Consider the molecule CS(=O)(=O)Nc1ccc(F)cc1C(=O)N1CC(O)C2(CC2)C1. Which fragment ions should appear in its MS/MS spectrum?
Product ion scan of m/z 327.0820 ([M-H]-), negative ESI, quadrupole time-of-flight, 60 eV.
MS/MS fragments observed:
MZ: 76.9706,90.0348,92.0500,94.0662,95.0298,109.0332,110.0409,120.0251,138.0355,149.0277,163.0312,175.0430,190.0672,200.0387,214.0531,229.0777
RA: 48,73,26,124,83,53,1000,38,26,23,206,42,26,54,23,41
CCS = 169.4
